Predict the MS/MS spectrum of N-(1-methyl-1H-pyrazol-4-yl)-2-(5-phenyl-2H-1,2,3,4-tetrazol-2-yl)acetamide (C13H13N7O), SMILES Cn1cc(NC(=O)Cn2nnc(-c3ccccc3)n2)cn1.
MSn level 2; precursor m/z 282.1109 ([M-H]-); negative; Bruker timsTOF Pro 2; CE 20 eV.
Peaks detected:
102.036 -- 45; 104.051 -- 14; 107.015 -- 3; 117.045 -- 24; 122.036 -- 10 [C5H4N3O-]; 145.052 -- 100 [C7H5N4-]; 159.068 -- 71 [C8H7N4-]; 282.109 -- 3
